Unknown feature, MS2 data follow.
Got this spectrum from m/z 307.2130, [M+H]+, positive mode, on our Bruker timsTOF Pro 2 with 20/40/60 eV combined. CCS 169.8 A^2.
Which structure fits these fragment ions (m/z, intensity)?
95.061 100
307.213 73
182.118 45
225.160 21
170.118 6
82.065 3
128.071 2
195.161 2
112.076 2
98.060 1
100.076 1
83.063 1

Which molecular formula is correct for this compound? C16H26N4O2
What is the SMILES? C=CCCOCC(=O)N1CCCN(Cc2nccn2C)CC1
